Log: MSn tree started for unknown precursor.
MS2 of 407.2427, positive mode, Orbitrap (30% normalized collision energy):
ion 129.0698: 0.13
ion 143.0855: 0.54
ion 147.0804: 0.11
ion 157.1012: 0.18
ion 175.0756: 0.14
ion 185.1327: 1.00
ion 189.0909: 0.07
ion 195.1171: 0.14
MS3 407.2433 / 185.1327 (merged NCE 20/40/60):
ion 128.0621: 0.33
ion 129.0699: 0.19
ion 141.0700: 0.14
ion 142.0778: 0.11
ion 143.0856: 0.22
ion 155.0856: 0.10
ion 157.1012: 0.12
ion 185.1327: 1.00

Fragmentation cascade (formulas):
C23H35O6+, minus C9H18O6 gives C14H17+
- Which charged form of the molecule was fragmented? [M+H]+
- Which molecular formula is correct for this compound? C23H34O6
- Write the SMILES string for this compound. C=C1C(=O)OC2CC(C)=C(C(C)CCCOC(C)=O)C(OC(=O)CC(C)CC)C12
